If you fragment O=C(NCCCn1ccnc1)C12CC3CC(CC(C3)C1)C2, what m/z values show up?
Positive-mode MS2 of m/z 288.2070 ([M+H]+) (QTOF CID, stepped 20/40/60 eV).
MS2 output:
220.170 / 1000 | 135.117 / 866 | 288.208 / 486 | 93.070 / 66 | 107.086 / 50
79.054 / 40
